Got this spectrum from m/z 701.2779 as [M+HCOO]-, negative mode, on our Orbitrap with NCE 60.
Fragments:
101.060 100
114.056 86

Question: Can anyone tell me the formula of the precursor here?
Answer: C31H45N2O16-
Question: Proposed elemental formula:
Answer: C30H44N2O14
Question: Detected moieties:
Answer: ester; amide; pyrrolidine
Question: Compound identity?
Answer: amyloid P-IN-1
Question: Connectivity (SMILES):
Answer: O=C(OCOC(=O)C1CCCN1C(=O)CCCCC(=O)N1CCCC1C(=O)OCOC(=O)OC1CCOCC1)OC1CCOCC1
